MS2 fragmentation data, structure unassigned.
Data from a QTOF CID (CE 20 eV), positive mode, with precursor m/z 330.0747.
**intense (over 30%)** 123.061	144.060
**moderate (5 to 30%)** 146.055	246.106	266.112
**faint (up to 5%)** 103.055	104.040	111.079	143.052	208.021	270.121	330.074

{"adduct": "[M+H]+", "neutral_mass": "329.0668", "precursor_ion": "C13H17FN3O2S2+", "fragments": "144.060 C5H10N3S+, 123.061 C8H8F+", "formula": "C13H16FN3O2S2", "rdbe": "7", "groups": "aniline nitrogen, benzene ring, aryl fluoride", "smiles": "CC(c1ccccc1F)S(=O)(=O)Cc1nsc(N(C)C)n1"}
